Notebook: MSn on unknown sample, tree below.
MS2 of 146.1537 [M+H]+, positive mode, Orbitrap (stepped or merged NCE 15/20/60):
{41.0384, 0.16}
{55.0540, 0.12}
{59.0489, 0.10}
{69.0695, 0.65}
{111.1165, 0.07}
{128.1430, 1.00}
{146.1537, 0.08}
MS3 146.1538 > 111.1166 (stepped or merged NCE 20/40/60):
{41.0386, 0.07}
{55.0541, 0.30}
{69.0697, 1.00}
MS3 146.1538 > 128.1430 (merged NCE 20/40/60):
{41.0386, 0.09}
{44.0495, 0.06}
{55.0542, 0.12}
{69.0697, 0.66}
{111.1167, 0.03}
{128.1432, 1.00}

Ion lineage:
C8H20NO+ -(H5NO)-> C8H15+
C8H20NO+ -(H2O)-> C8H18N+
Formula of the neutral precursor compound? C8H19NO. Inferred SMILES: CC(N)CCCC(C)(C)O.
